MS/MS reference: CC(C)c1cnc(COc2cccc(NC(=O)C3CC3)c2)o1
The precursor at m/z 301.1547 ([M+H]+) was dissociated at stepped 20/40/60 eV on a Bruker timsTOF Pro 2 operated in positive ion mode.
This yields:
301.155 <42>; 233.129 <21>; 178.087 <13>; 124.076 <100>; 110.060 <11>; 96.081 <13>; 82.065 <17>
